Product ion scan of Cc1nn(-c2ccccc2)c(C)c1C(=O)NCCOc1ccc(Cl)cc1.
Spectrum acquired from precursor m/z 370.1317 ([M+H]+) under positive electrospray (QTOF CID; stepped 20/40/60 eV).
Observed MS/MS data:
171.0924 14 C11H11N2+
172.0980 23
173.1077 29 C11H13N2+
185.1080 16
186.1149 13
199.0874 41 C12H11N2O+
228.1138 14 C13H14N3O+
370.1321 100 C20H21ClN3O2+
